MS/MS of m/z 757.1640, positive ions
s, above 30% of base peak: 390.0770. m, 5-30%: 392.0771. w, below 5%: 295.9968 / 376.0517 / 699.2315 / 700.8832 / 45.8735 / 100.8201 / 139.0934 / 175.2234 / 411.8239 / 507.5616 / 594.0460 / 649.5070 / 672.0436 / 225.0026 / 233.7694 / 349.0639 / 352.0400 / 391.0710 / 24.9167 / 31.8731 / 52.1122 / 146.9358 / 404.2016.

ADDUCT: [2M+Na]+
FORMULA: C15H17F4NO3S
GROUPS: sulfonamide, benzene ring, trifluoromethyl, aryl fluoride
SMILES: CN(C(C1CC1)C1CC1)S(=O)(=O)c1c(F)cccc1OC(F)(F)F
INSTRUMENT: Bruker timsTOF Pro 2
COLLISION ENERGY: 40 eV
CCS: 239.8
